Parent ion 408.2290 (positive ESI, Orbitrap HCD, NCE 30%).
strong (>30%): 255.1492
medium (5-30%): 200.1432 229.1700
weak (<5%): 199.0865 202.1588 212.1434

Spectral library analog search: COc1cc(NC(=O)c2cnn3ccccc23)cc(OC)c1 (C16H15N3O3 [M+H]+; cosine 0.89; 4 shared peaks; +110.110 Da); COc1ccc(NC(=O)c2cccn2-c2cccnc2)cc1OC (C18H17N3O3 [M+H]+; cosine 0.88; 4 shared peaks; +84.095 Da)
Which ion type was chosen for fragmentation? [M+H]+
What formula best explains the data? C24H29N3O3
What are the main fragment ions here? 255.1492 C16H19N2O+, 229.1700 C15H21N2+, 200.1432 C14H18N+
Canonical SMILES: COc1ccc(OC)c(NC(=O)N2CCc3cn(CC(C)C)c4cccc(c34)C2)c1
Common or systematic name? N-(2,5-dimethoxyphenyl)-1-isobutyl-1,3,4,6-tetrahydro-5H-azepino[5,4,3-cd]indole-5-carboxamide
